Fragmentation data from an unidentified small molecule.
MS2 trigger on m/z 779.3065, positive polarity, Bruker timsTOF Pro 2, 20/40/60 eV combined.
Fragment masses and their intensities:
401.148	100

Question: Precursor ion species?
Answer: [2M+Na]+
Question: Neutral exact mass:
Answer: 378.1580
Question: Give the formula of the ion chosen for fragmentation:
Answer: C44H44N4NaO8+
Question: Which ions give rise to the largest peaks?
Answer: 401.148 C22H22N2NaO4+
Question: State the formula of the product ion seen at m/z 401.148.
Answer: C22H22N2NaO4+
Question: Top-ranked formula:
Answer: C22H22N2O4
Question: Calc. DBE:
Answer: 13
Question: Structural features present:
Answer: amide; lactam; benzene ring; furan
Question: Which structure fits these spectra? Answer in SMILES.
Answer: C1CCN(c2cccc(OCC(=O)NC(C)c3cc4ccccc4o3)c2)C1=O
